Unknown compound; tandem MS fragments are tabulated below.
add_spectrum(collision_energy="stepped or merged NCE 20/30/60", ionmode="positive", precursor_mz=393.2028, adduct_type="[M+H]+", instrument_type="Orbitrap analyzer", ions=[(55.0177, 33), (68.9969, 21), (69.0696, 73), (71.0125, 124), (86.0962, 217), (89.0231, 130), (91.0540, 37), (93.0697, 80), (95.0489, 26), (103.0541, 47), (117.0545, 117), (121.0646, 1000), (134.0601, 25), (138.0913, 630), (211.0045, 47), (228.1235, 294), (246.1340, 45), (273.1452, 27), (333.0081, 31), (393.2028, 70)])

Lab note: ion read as [M+H]+, so M = 393.2028 - 1.0073 = 392.1955 Da.
Exam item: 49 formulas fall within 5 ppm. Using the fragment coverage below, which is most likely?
C13H28N8O4S +0.3 ppm, 97%
C17H29FN2O7 -0.9 ppm, 95%
C20H28N2O6 +2.0 ppm, 97%
C18H30F2N2O3S +2.6 ppm, 97%
C18H25FN6O3 -4.3 ppm, 97%
Tied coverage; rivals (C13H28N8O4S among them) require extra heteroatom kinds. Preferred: C20H28N2O6, +2.0 ppm, RDBE 8.
Product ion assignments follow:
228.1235 C11H18NO4+, loss of C9H11NO2
138.0913 C8H12NO+, loss of C12H17NO5
121.0646 C8H9O+, loss of C12H20N2O5
89.0231 C3H5O3+, loss of C17H24N2O3
86.0962 C5H12N+, loss of C15H17NO6; leucine/isoleucine immonium
Substructure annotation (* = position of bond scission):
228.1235 *C(CC(C)C)NC(=O)C1OC1C(=O)OCC
138.0913 *NCCc1ccc(O)cc1
121.0646 *CCc1ccc(O)cc1
89.0231 *OC(=O)C1OC1*
Compound: JPM-OEt. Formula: C20H28N2O6. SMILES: CCOC(=O)C1OC1C(=O)NC(CC(C)C)C(=O)NCCc1ccc(O)cc1.
